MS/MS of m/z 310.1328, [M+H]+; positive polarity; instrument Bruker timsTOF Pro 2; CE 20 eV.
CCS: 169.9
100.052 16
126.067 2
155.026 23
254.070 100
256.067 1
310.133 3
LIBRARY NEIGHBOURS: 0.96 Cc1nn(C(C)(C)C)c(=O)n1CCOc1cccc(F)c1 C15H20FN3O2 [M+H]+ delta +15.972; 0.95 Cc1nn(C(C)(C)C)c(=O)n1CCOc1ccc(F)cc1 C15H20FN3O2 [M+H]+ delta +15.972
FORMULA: C15H20ClN3O2
RDBE: 7
SMILES: Cc1nn(C(C)(C)C)c(=O)n1CCOc1ccccc1Cl
NAME: 1-tert-butyl-4-[2-(2-chlorophenoxy)ethyl]-3-methyl-4,5-dihydro-1H-1,2,4-triazol-5-one
